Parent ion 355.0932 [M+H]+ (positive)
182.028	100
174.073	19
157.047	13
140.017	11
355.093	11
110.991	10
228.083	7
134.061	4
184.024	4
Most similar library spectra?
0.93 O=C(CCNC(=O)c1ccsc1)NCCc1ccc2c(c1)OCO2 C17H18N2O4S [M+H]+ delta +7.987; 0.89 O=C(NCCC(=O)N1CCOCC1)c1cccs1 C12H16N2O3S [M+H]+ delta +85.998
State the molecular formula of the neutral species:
C16H16F2N2O3S
Identify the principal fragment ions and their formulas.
228.083 C11H12F2NO2+, 174.073 C8H10F2NO+, 157.047 C8H7F2O+
Which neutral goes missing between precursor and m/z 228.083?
C5H5NOS
Structure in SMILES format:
O=C(CCNC(=O)c1ccsc1)NCc1ccccc1OC(F)F
Can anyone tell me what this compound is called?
N-{[2-(difluoromethoxy)phenyl]methyl}-3-[(thiophen-3-yl)formamido]propanamide
Instrument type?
Bruker timsTOF Pro 2
Energy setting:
20 eV
Collision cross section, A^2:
181.4
